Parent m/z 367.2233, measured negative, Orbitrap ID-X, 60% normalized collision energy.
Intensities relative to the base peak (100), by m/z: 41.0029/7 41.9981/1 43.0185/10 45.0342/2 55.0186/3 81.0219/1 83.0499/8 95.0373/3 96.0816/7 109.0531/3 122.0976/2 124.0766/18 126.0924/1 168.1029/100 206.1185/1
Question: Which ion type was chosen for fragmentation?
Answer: [M-H]-
Question: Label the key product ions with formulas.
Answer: 168.1029 C9H14NO2-, 124.0766 C7H10NO-, 96.0816 C6H10N-, 83.0499 C5H7O-, 43.0185 C2H3O-
Question: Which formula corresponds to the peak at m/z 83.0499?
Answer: C5H7O-
Question: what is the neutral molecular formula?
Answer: C19H32N2O5
Question: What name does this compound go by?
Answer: Perindopril
Question: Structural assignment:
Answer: CCCC(NC(C)C(=O)N1C(C(=O)O)CC2CCCCC21)C(=O)OCC
